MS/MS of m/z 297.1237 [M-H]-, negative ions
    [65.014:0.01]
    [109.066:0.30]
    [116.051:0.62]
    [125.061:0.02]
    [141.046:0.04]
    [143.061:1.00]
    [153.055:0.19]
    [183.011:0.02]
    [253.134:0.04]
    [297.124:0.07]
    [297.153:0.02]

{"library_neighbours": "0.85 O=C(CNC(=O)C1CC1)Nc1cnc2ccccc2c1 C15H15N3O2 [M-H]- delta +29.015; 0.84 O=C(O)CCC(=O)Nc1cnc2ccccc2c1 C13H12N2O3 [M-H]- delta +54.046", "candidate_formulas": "C15H20F2N2S (-1.8 ppm), C17H18N2O3 (-2.6 ppm), C17H21ClF2 (+3.3 ppm), C9H20ClFN6O2 (-3.5 ppm), C10H18N8OS (-4.9 ppm); 16 CHNOPSFCl formulas within 5 ppm", "formula": "C17H18N2O3", "fragments": "253.134 C16H17N2O-, 153.055 C8H9O3-, 143.061 C9H7N2-, 141.046 C9H5N2-, 109.066 C7H9O-", "rdbe": "10", "groups": "carboxylic acid; amide; benzene ring; pyridine", "smiles": "O=C(O)C1CCCCC1C(=O)Nc1cnc2ccccc2c1", "instrument": "Orbitrap ID-X, MSn scans merged into one pseudo-MS2", "collision_energy": "NCE 20/30/40/60 merged"}
